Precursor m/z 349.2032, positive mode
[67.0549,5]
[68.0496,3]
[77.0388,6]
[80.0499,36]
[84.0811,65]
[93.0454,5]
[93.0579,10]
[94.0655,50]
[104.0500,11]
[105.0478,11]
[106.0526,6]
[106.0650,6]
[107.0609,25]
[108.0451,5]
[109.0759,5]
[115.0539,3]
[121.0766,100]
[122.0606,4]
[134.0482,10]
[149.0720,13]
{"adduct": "[M+H]+", "candidate_formulas": "C19H29N2O2P (-2.1 ppm), C21H24N4O (+2.6 ppm), C12H27F3N4O4 (-7.2 ppm); 32 CHNOPSFCl formulas within 10 ppm", "formula": "C21H24N4O", "fragments": "149.0720 C8H9N2O+; 134.0482 C7H6N2O+; 121.0766 C7H9N2+; 107.0609 C6H7N2+; 104.0500 C7H6N+; 94.0655 C6H8N+; 84.0811 C5H10N+; 80.0499 C5H6N+", "diagnostic_ions": "84.0811 = tetrahydropyridinium (piperidine type); 77.0388 = phenyl", "smiles": "C(C#N)(c1ccccc1)C1CCCCN1C(=O)C1CC1c1cnn(C)c1", "instrument": "Bruker timsTOF Pro 2", "collision_energy": "60 eV", "ccs": "193.5"}
